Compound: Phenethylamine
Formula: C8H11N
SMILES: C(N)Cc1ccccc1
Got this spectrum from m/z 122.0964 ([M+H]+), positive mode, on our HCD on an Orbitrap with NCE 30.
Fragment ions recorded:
[79.054, 8] [103.054, 6] [105.070, 100]
